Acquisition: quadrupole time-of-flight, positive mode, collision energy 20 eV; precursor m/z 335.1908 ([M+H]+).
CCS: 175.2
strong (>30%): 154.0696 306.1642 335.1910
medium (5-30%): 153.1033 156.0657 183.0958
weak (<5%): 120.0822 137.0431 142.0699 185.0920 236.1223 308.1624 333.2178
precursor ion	C17H27N4OS+
formula	C17H26N4OS
rdbe	7
groups	secondary amine, pyrazole, thiazole
smiles	Cn1nccc1C1OCCC1CNCc1cnc(C(C)(C)C)s1
